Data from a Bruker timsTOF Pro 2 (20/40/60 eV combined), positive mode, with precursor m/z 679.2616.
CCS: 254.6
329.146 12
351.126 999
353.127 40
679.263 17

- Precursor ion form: [2M+Na]+
- Determine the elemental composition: C17H20N4OS
- What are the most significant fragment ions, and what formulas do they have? 351.126 C17H20N4NaOS+
